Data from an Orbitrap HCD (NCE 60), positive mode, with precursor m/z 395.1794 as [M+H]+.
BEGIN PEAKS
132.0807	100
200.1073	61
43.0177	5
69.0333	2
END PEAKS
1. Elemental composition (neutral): C23H26N2O2S
2. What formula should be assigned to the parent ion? C23H27N2O2S+
3. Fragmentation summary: 200.1073 C13H14NO+, 132.0807 C9H10N+, 43.0177 C2H3O+
4. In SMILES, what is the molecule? O=C(CSCc1nc(-c2ccc(CC)cc2)oc1C)NCCc1ccccc1
5. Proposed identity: iCRT3
